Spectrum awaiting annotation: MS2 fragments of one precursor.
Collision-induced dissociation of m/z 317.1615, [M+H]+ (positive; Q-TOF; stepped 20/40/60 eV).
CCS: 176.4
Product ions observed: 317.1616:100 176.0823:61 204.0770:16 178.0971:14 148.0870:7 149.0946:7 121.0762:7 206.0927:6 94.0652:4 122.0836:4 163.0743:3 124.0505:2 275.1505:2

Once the [M+H]+ adduct is accounted for, M = 317.1615 - 1.0073 = 316.1542 Da.
Q: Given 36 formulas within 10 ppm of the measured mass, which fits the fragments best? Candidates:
C9H20N10OS 0.0 ppm, 100%
C16H20N4O3 +2.2 ppm, 100%
C14H25N2O4P -3.1 ppm, 100%
C9H17FN10O2 +7.0 ppm, 100%
C14H19F3N4O +9.9 ppm, 100%
Fragment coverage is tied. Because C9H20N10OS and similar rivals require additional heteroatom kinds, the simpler C16H20N4O3 is chosen (+2.2 ppm; RDBE 9).
Fragment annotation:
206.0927 C10H12N3O2+, loss of C6H9NO
204.0770 C10H10N3O2+, loss of C6H11NO
178.0971 C9H12N3O+, loss of C7H9NO2
176.0823 C9H10N3O+, loss of C7H11NO2
148.0870 C8H10N3+, loss of C8H11NO3
94.0652 C6H8N+, loss of C10H13N3O3
Product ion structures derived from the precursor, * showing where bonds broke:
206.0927 *C(=O)Cc1c(C)nc2cc(=O)[nH]n2c1C
204.0770 *C(=O)Cc1c(C)nc2cc(=O)[nH]n2c1C
178.0971 *Cc1c(C)nc2cc(=O)[nH]n2c1C
176.0823 *Cc1c(C)nc2cc(=O)[nH]n2c1C
Formula C16H20N4O3 - structure Cc1nc2cc(=O)[nH]n2c(C)c1CC(=O)N1CCC2CC2(O)C1.
